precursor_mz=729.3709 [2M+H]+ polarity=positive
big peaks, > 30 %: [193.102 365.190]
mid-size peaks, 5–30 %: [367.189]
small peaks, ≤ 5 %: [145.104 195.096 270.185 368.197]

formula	C19H28N2O3S
precursor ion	C38H57N4O6S2+
smiles	c1cc(CC(=O)N2CCCCC2CNS(C)(=O)=O)cc2c1CCCC2
instrument	Bruker timsTOF Pro 2
collision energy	40 eV
ccs	264.8
